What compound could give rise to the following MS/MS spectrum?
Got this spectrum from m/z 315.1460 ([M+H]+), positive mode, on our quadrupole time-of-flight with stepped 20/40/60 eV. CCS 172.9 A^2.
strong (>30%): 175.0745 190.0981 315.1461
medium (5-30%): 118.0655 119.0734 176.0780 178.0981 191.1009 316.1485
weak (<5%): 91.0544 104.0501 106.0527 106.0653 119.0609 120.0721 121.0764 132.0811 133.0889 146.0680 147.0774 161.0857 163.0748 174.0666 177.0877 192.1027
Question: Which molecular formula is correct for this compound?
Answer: C16H18N4O3
Question: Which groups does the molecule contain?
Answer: amide, pyridine, furan, pyrazole
Question: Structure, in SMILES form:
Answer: Cc1nc2c(c(C)c1CNC(=O)Cc1ccco1)c(=O)[nH]n2C
